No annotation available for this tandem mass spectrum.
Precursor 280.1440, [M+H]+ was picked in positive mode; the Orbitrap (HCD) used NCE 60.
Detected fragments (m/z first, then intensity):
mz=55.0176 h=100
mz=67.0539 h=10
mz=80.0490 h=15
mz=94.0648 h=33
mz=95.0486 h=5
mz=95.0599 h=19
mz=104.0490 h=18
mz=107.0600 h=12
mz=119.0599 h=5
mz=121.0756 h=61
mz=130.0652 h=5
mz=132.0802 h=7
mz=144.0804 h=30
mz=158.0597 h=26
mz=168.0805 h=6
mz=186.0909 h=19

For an [M+H]+ ion, the uncharged species has mass 280.1440 - 1.0073 = 279.1367 Da.
My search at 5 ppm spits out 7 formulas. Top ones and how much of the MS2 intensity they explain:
C7H15F2N9O -0.1 ppm, 93%
C9H21N5O3S +0.8 ppm, 56%
C17H17N3O -1.6 ppm, 100%
C9H19ClFN7 -2.6 ppm, 41%
C10H14FN9 +4.0 ppm, 60%
Selected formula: C17H17N3O (error -1.6 ppm, RDBE 11).
Explained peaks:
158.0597 C10H8NO+, loss of C7H10N2
144.0804 C10H10N+, loss of C7H8N2O
121.0756 C7H9N2+, loss of C10H9NO
94.0648 C6H8N+, loss of C11H10N2O
55.0176 C3H3O+, loss of C14H15N3
Chemotaxonomic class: Organoheterocyclic compounds > Indoles and derivatives > N-alkylindoles
The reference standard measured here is Ramosetron, C17H17N3O, Cn1cc(C(=O)C2CCc3nc[nH]c3C2)c2ccccc21.
